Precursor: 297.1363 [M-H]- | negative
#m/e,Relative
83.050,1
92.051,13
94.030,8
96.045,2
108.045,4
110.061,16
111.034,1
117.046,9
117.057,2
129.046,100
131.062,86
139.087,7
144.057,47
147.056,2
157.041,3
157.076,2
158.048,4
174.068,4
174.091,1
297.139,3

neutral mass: 298.1430
candidate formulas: C16H18N4O2 (+2.0 ppm), C14H23N2O3P (-3.5 ppm), C15H23ClN2O2 (-4.1 ppm), C10H20F2N4O4 (-5.7 ppm), C8H23ClN8S (-6.4 ppm); 28 CHNOPSFCl formulas within 10 ppm
formula: C16H18N4O2
fragments: 144.057 C8H6N3-, 131.062 C8H7N2-, 129.046 C8H5N2-, 110.061 C6H8NO-, 92.051 C6H6N-
name: N-[2-(3,5-dimethyl-1,2-oxazol-4-yl)ethyl]-2-{1H-pyrrolo[2,3-b]pyridin-3-yl}acetamide
smiles: Cc1noc(C)c1CCNC(=O)Cc1c[nH]c2ncccc12
instrument: Bruker timsTOF Pro 2
collision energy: 40 eV
ccs: 172.0
